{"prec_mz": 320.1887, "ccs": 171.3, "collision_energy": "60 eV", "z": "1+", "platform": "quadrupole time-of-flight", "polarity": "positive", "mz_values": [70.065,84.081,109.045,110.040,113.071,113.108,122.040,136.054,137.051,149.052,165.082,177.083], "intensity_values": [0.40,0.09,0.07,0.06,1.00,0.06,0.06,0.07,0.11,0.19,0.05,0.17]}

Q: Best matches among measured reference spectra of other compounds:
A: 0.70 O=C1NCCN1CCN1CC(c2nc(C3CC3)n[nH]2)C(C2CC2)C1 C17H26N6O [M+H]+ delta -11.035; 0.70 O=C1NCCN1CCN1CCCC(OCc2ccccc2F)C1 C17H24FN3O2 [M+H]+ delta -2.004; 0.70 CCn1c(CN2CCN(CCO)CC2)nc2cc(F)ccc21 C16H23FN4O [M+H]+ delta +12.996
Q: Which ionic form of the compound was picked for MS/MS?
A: [M+H]+
Q: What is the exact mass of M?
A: 319.1808
Q: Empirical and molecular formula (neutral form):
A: C16H22FN5O
Q: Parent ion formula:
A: C16H23FN5O+
Q: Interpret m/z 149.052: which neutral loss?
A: C8H17N3O
Q: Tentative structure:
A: CCn1c(CN2CCCN(C(N)=O)CC2)nc2cc(F)ccc21
